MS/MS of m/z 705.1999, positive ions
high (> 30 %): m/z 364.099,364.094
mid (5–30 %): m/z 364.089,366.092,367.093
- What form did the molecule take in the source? [2M+Na]+
- Calculate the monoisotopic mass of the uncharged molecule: 341.1045
- Formula: C14H19N3O5S
- What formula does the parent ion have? C28H38N6NaO10S2+
- Which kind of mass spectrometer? Bruker timsTOF Pro 2
- CE: 20/40/60 eV combined
- Collision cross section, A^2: 238.6
